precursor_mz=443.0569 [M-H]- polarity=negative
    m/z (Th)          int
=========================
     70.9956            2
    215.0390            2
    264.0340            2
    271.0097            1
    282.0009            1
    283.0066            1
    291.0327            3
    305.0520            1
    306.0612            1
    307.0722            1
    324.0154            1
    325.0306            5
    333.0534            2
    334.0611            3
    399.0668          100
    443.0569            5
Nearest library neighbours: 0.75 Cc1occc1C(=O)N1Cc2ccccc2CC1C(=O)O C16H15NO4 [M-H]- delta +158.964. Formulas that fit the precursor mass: C11H16ClF2N8O5P (+0.9 ppm), C16H10ClF5N8 (+1.0 ppm), C12H15ClF6N4O5 (+1.5 ppm), C20H17ClN4O4S (-3.9 ppm); 184 CHNOPSFCl formulas within 5 ppm. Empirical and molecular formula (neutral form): C20H17ClN4O4S. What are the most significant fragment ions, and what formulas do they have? 399.0668 C19H16ClN4O2S-. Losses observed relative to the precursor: CO2 (carbon dioxide) to 399.0668. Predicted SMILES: COC(=O)CC1N=C(c2ccc(Cl)cc2)c2c(sc(C(=O)O)c2C)-n2c(C)nnc21. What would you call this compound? PROTAC BET-binding moiety 2. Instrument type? Orbitrap ID-X. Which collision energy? merged NCE 15/20/60.
